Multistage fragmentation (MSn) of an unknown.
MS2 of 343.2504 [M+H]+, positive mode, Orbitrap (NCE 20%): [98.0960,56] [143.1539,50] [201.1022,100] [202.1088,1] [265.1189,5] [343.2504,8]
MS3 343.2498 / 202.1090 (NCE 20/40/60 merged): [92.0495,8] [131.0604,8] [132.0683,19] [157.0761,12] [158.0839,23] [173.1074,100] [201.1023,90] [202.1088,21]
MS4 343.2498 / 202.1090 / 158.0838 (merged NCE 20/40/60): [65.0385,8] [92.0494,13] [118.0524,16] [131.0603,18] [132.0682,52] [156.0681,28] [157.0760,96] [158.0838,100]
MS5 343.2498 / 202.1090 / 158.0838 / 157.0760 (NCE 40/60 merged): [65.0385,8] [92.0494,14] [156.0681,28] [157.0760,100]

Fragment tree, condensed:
C20H31N4O+, minus C8H17N2 gives C12H14N2O+, minus C2H4O gives C10H10N2+, minus H gives C10H9N2+
FORMULA	C20H30N4O
SMILES	CN(C)CC1CCN(C(=O)C(C)(C)Cc2nc3ccccc3[nH]2)CC1
